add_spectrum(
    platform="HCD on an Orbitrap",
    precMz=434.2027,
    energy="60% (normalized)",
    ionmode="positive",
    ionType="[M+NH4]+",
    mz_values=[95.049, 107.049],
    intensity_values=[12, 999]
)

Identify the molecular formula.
C19H28O10
Note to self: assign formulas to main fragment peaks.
107.049 C7H7O+
Characteristic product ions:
107.049 = hydroxybenzyl
Groups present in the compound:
ester, alcohol, glycoside, benzene ring
Give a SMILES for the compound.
CCC(C)(O)C(O)C(=O)OCc1ccc(OC2OC(CO)C(O)C(O)C2O)cc1
